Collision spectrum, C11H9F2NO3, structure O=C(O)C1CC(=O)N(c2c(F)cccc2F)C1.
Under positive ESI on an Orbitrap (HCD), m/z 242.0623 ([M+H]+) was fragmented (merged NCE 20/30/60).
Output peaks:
Strong, above 30% of base peak at m/z 142.046 [C7H6F2N+], 196.057 [C10H8F2NO+], 242.063 [C11H10F2NO3+].
Medium, 5-30% at m/z 113.039, 140.030 [C7H4F2N+].
Weak, below 5% at m/z 95.029 [C6H4F+], 120.044, 122.040 [C7H5FN+], 128.030 [C6H4F2N+], 168.062 [C9H8F2N+].
